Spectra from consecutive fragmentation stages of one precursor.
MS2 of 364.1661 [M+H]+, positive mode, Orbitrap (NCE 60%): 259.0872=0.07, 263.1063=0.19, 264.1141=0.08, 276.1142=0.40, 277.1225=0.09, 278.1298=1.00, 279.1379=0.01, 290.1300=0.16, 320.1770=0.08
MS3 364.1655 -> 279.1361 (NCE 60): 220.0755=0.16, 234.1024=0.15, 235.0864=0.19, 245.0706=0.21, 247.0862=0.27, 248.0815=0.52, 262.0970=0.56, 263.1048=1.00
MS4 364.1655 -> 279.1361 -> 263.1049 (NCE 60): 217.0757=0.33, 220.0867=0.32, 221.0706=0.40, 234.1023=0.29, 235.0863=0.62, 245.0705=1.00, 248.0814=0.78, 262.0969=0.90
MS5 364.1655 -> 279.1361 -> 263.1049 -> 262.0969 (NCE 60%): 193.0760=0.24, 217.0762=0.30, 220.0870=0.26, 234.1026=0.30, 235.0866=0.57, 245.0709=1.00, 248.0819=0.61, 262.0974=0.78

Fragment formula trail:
C21H22N3O3+ -(C4H5O2)-> C17H17N3O+ -(CH4)-> C16H13N3O+ -(H)-> C16H12N3O+
{"formula": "C21H21N3O3", "smiles": "CNc1ncc(-c2ccc3c(=O)c(C(=O)O)cn(C4CC4)c3c2C)cc1C", "name": "Ozenoxacin"}
